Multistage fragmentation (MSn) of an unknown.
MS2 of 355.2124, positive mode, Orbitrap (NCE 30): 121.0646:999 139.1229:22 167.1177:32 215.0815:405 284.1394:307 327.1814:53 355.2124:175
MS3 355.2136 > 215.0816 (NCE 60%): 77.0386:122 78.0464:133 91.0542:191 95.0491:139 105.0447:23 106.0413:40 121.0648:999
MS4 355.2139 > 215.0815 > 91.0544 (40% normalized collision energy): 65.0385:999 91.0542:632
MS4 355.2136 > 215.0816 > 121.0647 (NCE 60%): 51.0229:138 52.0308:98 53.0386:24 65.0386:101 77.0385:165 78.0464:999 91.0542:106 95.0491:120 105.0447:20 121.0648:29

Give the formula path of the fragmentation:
C20H27N4O2+ -(C8H16N2)-> C12H11N2O2+ -(C5H4N2O2)-> C7H7+
C20H27N4O2+ -(C8H16N2)-> C12H11N2O2+ -(C4H2N2O)-> C8H9O+
{"adduct": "[M+H]+", "formula": "C20H26N4O2", "smiles": "COc1ccc(Cn2cc(C(=O)N3CCC(N4CCCC4)C3)cn2)cc1"}
